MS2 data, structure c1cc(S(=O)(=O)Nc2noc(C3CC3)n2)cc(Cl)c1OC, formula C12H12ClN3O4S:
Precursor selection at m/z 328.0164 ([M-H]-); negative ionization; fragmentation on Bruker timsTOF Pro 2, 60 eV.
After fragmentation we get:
0-5%: [204.9738 [C7H6ClO3S-] / 173.9561 / 87.9750]
5-30%: [229.9552 / 141.9833 / 125.9869]
30-100%: [165.9933 / 111.0003 [C6H4Cl-]]
CCS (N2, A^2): 173.6
